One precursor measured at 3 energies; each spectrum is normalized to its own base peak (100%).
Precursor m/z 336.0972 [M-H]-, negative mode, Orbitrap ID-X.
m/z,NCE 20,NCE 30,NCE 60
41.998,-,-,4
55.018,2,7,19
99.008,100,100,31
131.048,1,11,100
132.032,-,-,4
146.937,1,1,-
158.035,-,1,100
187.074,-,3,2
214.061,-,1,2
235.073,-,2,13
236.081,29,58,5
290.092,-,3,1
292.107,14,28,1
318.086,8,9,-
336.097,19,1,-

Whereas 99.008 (C4H3O3-) is the most intense fragment under gentle conditions, 158.035 (C8H4N3O-) prevails under harsh ones.
{"formula": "C18H15N3O4", "smiles": "O=C(O)CCC(=O)Nc1ccc2c(cnn2C(=O)c2ccccc2)c1"}
